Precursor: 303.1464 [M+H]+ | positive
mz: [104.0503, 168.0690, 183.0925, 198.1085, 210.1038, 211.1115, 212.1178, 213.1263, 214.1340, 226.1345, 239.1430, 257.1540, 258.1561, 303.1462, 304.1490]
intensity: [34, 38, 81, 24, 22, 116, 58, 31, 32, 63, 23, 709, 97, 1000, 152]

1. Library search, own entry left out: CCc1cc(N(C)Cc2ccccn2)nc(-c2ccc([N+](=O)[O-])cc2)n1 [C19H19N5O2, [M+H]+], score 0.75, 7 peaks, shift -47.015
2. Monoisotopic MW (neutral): 302.1379
3. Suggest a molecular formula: C15H18N4O3
4. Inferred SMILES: CCc1cc(N(C)CCO)nc(-c2ccc([N+](=O)[O-])cc2)n1
5. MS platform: Bruker timsTOF Pro 2
6. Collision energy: stepped 20/40/60 eV
